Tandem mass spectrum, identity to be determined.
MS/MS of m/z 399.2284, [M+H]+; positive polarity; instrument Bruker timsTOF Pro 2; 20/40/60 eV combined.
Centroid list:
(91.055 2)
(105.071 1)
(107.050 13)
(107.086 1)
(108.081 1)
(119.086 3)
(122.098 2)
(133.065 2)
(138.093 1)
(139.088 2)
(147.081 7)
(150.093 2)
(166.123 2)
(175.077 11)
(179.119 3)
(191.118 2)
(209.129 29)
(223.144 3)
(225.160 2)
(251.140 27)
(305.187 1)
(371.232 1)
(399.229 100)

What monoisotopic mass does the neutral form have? 398.2206
Calculated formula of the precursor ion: C23H31N2O4+
Single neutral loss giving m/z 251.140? C10H12O
Which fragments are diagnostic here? 107.050 = hydroxybenzyl; 91.055 = benzyl/tropylium
Molecular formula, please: C23H30N2O4
In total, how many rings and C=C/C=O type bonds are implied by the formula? 10
Key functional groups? amide, phenol, benzene ring, piperidine, pyrrolidine
Structure, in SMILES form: CC(=O)N1CC2(CCN(C(=O)C3(Cc4ccc(O)cc4)CC3)CC2)C2COCC21
